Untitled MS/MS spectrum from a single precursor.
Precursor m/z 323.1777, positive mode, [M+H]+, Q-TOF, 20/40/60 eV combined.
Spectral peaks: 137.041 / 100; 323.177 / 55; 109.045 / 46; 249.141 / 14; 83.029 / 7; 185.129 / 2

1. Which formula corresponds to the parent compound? C17H23FN2O3
2. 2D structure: COC(=O)CCN1CCN(C(=O)c2ccc(F)c(C)c2)C(C)C1
